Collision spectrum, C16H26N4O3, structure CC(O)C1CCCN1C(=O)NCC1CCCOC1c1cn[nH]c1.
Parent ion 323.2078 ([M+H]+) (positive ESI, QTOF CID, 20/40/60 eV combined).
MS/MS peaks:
[142.0869:100] "C7H12NO2+"
[98.0965:58] "C6H12N+"
[171.1137:34] "C8H15N2O2+"
[159.1137:12] "C7H15N2O2+"
[323.2081:10] "C16H27N4O3+"
[153.1031:9] "C8H13N2O+"
[121.0763:8] "C7H9N2+"
[165.1027:6] "C9H13N2O+"
[116.1073:6] "C6H14NO+"
[81.0446:5] "C4H5N2+"
Collision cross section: 173.3
